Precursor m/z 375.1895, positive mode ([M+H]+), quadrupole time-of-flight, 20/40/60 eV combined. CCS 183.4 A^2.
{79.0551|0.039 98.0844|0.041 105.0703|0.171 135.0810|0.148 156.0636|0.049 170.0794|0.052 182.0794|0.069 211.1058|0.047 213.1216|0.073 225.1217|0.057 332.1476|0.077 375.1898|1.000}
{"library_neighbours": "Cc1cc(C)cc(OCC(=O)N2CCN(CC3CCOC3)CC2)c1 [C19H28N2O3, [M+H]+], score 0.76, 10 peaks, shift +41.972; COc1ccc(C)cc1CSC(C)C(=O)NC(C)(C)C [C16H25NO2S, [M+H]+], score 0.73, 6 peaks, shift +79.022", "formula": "C18H25F3N2O3", "precursor_ion": "C18H26F3N2O3+", "groups": "amide, alcohol, tertiary amine, benzene ring, piperazine, trifluoromethyl", "smiles": "Cc1cc(C)cc(OCC(=O)N2CCN(CC(C)(O)C(F)(F)F)CC2)c1"}
